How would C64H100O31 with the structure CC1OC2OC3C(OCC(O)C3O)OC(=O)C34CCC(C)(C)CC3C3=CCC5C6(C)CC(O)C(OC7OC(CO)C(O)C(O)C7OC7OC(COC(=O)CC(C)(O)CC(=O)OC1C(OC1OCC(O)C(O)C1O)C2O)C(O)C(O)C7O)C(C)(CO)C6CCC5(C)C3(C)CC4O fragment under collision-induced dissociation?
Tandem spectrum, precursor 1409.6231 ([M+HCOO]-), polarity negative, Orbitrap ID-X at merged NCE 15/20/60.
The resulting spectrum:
71.0132[96], 73.0288[45], 85.0288[81], 87.0080[27], 95.0136[24], 101.0238[100], 113.0239[70], 391.2995[25], 409.3105[25], 421.3079[27]
